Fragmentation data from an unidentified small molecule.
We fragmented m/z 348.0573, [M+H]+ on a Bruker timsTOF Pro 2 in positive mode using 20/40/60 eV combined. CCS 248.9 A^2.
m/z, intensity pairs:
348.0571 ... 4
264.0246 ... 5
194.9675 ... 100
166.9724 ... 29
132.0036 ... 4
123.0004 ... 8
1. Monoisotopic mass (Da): 347.0495
2. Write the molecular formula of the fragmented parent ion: C16H15ClN3O2S+
3. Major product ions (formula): 264.0246 C13H11ClNOS+, 194.9675 C9H4ClOS+, 166.9724 C8H4ClS+, 132.0036 C8H4S+
4. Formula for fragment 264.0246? C13H11ClNOS+
5. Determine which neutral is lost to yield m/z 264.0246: C3H4N2O
6. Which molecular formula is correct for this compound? C16H14ClN3O2S
7. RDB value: 11
8. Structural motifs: amide, benzene ring, pyrrolidine, thiophene, aryl chloride
9. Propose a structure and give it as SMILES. Cc1noc(C2CCCN2C(=O)c2sc3ccccc3c2Cl)n1
